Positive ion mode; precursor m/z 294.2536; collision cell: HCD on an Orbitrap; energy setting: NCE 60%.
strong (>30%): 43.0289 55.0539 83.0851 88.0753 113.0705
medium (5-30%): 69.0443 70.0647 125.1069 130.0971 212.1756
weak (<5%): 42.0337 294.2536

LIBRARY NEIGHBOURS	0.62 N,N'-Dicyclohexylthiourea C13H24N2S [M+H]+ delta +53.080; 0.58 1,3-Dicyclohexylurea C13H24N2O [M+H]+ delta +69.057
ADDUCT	[M+H]+
NEUTRAL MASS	293.2467
FORMULA	C17H31N3O
GROUPS	guanidine, morpholine
SMILES	C1CCC(N=C(NC2CCCCC2)N2CCOCC2)CC1
